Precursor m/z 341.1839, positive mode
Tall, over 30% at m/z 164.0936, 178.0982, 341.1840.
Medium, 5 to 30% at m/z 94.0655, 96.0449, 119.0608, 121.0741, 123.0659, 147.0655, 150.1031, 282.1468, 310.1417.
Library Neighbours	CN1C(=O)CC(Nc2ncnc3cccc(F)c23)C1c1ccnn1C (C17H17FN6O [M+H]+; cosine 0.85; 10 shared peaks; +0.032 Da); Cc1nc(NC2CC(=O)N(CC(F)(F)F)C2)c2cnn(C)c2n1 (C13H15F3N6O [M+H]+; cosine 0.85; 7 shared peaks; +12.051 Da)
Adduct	[M+H]+
Formula	C16H20N8O
Smiles	Cc1nc(NC2CC(=O)N(C)C2c2ccnn2C)c2cnn(C)c2n1
Instrument	Bruker timsTOF Pro 2
Collision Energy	stepped 20/40/60 eV
Ccs	183.4
